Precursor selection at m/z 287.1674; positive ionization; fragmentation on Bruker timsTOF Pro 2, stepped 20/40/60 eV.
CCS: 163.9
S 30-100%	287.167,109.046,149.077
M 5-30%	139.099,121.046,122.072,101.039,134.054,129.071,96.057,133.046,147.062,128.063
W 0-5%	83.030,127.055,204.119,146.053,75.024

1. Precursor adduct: [M+H]+
2. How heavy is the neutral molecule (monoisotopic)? 286.1594
3. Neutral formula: C16H19FN4
4. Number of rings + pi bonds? 9
5. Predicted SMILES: Fc1ccccc1C1(CNC2CCc3ncnn3C2)CC1
